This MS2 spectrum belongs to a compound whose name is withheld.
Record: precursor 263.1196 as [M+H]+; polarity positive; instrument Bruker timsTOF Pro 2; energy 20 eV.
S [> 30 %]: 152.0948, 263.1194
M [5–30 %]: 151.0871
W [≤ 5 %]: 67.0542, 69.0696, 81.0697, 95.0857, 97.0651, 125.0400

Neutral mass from [M+H]+: 263.1196 - 1.0073 = 262.1123 Da.
Formula: C14H15FN2O2, +2.2 ppm, RDBE 8 (one of 17 candidates at 10 ppm).
With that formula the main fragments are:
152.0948 C8H12N2O+, loss of C6H4FO
151.0871 C8H11N2O+, loss of C6H5FO
69.0696 C5H9+, loss of C9H7FN2O2
Product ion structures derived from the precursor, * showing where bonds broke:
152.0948 *Cc1nnc(C2CCCC2)o1
151.0871 *Cc1nnc(C2CCCC2)o1
69.0696 *C1CCCC1
Confirmed: C1CCC(c2nnc(COc3ccccc3F)o2)C1 (C14H15FN2O2).
